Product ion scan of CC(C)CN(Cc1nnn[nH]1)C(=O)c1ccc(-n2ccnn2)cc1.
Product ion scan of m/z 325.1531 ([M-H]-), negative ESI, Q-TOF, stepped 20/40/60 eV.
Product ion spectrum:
>30% | 144.0563 [C8H6N3-] / 243.1251 [C13H15N4O-] / 325.1527 [C15H17N8O-]
5-30% | 116.0500 / 215.1188
